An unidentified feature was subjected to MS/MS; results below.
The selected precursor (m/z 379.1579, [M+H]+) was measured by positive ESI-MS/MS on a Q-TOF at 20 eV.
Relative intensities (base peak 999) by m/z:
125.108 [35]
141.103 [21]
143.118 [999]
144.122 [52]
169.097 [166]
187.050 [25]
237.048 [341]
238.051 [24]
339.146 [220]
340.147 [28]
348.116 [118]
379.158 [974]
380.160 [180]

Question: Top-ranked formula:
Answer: C18H20F2N4O3
Question: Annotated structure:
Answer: CNC(=O)C1CCCN(C(=O)c2c[nH]nc2-c2cccc(OC(F)F)c2)C1
